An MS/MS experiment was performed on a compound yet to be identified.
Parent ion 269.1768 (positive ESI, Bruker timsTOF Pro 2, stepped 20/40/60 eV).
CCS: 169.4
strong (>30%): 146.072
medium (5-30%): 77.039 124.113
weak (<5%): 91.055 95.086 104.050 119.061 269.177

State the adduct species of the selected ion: [M+H]+
Molecular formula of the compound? C16H20N4
SMILES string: c1ccc(-n2cnnc2CNCC2CC3CC3C2)cc1
Molecule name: ({bicyclo[3.1.0]hexan-3-yl}methyl)[(4-phenyl-4H-1,2,4-triazol-3-yl)methyl]amine
